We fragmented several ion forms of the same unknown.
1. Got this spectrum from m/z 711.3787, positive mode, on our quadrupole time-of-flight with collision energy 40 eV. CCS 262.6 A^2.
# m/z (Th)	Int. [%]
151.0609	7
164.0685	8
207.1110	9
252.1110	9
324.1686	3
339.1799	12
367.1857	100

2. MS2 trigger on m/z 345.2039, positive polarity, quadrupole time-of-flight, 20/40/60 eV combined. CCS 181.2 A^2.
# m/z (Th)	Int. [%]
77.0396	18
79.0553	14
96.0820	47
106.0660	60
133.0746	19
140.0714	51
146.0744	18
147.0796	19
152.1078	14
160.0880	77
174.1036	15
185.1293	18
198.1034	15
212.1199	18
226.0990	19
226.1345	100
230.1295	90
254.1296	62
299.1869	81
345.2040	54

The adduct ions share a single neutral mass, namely 344.1947 from 711.3787 as [2M+Na]+, 344.1966 from 345.2039 as [M+H]+.
Molecular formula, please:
C17H24N6O2
What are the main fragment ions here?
from the [M+H]+ precursor, 185.1293 C9H17N2O2+; 140.0714 C7H10NO2+; 106.0660 C7H8N+; 96.0820 C6H10N+; 77.0396 C6H5+
Compound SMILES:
Cc1ccc(-n2nnnc2N2CCCC(O)(CC(=O)N(C)C)C2)cc1
